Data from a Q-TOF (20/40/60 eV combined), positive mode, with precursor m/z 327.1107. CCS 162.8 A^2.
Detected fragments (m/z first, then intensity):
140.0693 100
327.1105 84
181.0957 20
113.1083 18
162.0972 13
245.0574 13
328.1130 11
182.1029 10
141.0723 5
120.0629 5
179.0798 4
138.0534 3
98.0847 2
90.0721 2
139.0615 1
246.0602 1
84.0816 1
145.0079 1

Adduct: [M+H]+
Formula: C11H17F3N4O2S
Smiles: CC(N1CCN(S(=O)(=O)c2ccnn2C)CC1)C(F)(F)F
